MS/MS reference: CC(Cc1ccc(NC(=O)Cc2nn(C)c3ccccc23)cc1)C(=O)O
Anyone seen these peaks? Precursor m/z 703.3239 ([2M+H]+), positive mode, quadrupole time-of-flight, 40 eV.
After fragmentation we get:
106.0657 10 C7H8N+
145.0763 10 C9H9N2+
173.0705 17 C10H9N2O+
191.0806 5
278.1291 3 C17H16N3O+
334.1546 2 C20H20N3O2+
352.1657 100 C20H22N3O3+
